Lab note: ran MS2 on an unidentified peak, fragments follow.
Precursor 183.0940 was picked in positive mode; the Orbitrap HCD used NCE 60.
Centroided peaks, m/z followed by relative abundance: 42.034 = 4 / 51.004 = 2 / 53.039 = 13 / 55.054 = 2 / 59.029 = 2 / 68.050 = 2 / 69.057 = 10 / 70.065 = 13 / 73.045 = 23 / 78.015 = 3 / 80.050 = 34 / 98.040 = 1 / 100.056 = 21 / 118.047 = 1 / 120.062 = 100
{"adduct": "[M+H]+", "neutral_mass": "182.0867", "precursor_ion": "C6H13F2N2O2+", "fragments": "120.062 C5H8F2N+, 100.056 C5H7FN+, 70.065 C4H8N+, 69.057 C4H7N+, 42.034 C2H4N+", "formula": "C6H12F2N2O2", "rdbe": "1", "class": "Carboxylic acids and derivatives / Amino acids, peptides, and analogues", "groups": "carboxylic acid, primary amine", "smiles": "NCCCC(N)(C(=O)O)C(F)F", "name": "Eflornithine"}
